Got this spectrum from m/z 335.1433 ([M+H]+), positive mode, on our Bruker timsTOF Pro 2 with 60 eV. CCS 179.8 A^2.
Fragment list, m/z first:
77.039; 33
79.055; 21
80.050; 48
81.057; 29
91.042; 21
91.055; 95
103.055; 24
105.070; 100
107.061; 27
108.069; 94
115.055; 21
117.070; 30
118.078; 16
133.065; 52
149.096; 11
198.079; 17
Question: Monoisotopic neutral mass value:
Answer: 334.1351
Question: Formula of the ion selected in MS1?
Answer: C17H23N2O3S+
Question: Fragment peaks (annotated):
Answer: 117.070 C9H9+; 108.069 C6H8N2+; 107.061 C6H7N2+; 91.055 C7H7+; 91.042 C6H5N+; 80.050 C5H6N+; 79.055 C6H7+; 77.039 C6H5+
Question: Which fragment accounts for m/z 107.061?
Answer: C6H7N2+
Question: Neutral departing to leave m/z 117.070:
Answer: C8H14N2O3S
Question: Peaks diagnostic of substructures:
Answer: 77.039 = phenyl
Question: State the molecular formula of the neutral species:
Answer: C17H22N2O3S
Question: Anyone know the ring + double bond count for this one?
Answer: 8
Question: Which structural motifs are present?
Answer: methoxy, aniline nitrogen, sulfonamide, benzene ring, pyridine
Question: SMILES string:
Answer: COc1ccc(C(C)(C)C)cc1S(=O)(=O)Nc1ncccc1C
